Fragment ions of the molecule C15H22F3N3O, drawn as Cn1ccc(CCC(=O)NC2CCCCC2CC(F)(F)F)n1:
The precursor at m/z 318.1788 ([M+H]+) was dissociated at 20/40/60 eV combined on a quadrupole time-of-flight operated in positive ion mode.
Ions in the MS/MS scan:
- abundant [over 30%]: 318.179 [C15H23F3N3O+] 137.072 [C7H9N2O+] 109.077 95.061
- less abundant [5 to 30%]: 136.088
Ion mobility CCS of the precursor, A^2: 171.8
